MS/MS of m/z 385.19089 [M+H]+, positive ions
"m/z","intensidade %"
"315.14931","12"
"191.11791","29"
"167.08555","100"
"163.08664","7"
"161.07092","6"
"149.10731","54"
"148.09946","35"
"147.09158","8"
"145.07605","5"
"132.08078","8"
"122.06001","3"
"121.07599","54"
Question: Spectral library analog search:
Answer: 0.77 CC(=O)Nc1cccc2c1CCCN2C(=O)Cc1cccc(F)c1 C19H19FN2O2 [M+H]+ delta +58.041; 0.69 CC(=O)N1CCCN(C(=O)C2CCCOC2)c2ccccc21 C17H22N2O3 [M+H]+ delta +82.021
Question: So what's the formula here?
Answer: C25H24N2O2
Question: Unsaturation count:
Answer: 15
Question: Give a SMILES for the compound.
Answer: CC(=O)N1CCCc2cc(NC(=O)Cc3ccc(-c4ccccc4)cc3)ccc21
Question: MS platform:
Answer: Orbitrap ID-X
Question: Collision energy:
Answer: NCE 60%
